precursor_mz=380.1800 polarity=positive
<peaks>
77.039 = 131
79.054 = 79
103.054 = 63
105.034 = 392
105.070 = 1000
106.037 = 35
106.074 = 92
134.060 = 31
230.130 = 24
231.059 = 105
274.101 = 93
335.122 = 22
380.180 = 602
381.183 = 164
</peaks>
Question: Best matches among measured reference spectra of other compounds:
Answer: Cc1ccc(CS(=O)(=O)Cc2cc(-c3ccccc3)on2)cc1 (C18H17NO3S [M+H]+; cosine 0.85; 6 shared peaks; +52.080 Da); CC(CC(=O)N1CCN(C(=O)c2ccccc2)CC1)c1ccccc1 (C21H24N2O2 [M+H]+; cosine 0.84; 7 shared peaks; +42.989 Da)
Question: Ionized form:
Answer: [M+H]+
Question: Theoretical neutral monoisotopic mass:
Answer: 379.1718
Question: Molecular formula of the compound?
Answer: C22H25N3OS
Question: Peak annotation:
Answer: 105.070 C8H9+, 105.034 C7H5O+, 77.039 C6H5+
Question: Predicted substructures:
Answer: amide, tertiary amine, benzene ring, thiazole
Question: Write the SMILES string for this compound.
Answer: CCN(Cc1csc(CNC(=O)c2ccccc2)n1)Cc1ccccc1C
Question: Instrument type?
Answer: Bruker timsTOF Pro 2
Question: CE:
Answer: 20/40/60 eV combined
Question: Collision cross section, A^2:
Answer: 189.8
